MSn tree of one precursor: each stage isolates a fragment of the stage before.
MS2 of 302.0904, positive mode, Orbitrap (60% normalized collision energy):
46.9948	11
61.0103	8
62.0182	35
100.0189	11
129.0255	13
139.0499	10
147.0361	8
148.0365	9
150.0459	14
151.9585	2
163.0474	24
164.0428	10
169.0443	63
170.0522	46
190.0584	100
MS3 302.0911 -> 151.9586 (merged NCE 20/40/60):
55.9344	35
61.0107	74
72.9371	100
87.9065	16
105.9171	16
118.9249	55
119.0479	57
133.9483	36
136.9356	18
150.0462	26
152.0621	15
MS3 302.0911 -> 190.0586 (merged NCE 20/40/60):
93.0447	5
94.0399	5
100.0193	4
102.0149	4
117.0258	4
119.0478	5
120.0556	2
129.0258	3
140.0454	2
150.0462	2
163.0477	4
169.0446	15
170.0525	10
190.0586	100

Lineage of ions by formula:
C13H12F4N3O+ -(C6H5FO)-> C7H7F3N3+
{"adduct": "[M+H]+", "formula": "C13H11F4N3O", "smiles": "Fc1ccc(OCCNc2nccc(C(F)(F)F)n2)cc1"}
